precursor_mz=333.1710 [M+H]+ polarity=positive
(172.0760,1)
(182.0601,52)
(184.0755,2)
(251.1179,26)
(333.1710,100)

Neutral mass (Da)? 332.1637. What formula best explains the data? C20H20N4O. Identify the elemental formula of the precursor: C20H21N4O+. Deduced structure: Cc1cnn(C2CCN(C(=O)c3cncc(-c4ccccc4)c3)C2)c1. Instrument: Orbitrap ID-X. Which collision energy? NCE 20.
